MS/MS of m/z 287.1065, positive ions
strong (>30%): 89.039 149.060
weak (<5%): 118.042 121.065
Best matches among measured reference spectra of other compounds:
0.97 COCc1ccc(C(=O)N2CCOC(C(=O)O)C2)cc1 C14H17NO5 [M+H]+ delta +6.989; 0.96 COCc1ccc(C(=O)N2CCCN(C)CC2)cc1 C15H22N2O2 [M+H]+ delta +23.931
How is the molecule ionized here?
[M+H]+
Empirical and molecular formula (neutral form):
C12H18N2O4S
Translate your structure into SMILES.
COCc1ccc(C(=O)NCCNS(C)(=O)=O)cc1
MS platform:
Bruker timsTOF Pro 2
Collision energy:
20/40/60 eV combined
Collision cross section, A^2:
166.6
